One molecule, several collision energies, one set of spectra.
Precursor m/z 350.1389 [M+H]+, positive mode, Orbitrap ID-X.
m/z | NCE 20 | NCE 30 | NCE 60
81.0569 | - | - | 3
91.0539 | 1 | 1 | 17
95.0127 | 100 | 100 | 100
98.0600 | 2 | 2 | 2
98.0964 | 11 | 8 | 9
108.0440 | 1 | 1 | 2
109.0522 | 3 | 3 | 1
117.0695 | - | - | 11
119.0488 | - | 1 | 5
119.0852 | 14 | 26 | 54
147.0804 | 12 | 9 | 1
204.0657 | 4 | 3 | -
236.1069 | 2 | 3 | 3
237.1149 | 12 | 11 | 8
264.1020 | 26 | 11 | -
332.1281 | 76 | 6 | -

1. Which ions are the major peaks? 332.1281 C21H18NO3+, 264.1020 C17H14NO2+, 237.1149 C16H15NO+, 147.0804 C10H11O+, 119.0852 C9H11+, 117.0695 C9H9+, 95.0127 C5H3O2+, 91.0539 C7H7+
2. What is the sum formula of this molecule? C21H19NO4
3. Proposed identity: N-{3-[1-methyl-2-(4-methylphenyl)-2-oxoethoxy]phenyl}-2-furamide
4. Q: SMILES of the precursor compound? c1(C(=O)Nc2cccc(OC(C)C(=O)c3ccc(C)cc3)c2)ccco1
